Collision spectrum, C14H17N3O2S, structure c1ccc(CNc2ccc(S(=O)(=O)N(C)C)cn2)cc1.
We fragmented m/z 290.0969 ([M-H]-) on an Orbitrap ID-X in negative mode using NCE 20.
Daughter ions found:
290.0971 / 100; 246.0467 / 12; 245.0389 / 3
